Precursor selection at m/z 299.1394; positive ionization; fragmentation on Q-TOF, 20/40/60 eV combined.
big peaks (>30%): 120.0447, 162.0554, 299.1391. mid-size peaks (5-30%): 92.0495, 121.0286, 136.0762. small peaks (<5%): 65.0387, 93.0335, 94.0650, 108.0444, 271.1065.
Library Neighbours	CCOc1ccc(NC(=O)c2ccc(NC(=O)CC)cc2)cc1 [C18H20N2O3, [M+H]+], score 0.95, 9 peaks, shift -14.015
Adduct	[M+H]+
Candidate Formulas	C17H18N2O3 (+1.3 ppm), C15H20F2N2S (+2.0 ppm), C13H24ClFO4 (-8.7 ppm); 33 CHNOPSFCl formulas within 10 ppm
Formula	C17H18N2O3
Groups	amide, benzene ring
Smiles	CCOc1ccc(NC(=O)c2ccc(NC(C)=O)cc2)cc1
Name	4-acetamido-N-(4-ethoxyphenyl)benzamide
